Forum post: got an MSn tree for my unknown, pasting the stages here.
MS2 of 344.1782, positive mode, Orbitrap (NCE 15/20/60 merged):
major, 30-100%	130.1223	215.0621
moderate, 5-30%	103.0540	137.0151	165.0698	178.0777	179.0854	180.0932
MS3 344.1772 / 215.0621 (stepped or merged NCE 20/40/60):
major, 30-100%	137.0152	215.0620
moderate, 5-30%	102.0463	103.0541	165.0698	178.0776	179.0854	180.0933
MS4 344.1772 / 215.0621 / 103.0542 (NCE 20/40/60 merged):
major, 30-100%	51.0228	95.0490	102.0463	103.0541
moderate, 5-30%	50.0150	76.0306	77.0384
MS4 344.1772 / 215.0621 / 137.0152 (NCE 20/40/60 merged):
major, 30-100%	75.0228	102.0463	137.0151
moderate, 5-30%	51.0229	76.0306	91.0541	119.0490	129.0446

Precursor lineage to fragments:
C21H27ClNO+, minus C7H15NO gives C14H12Cl+, minus C6H5Cl gives C8H7+
C21H27ClNO+, minus C7H15NO gives C14H12Cl+, minus C6H6 gives C8H6Cl+
Adduct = [M+H]+
Formula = C21H26ClNO
Class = Diphenylmethanes
Smiles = CN1CCCC1CCOC(C)(c1ccccc1)c1ccc(Cl)cc1
Name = clemastine
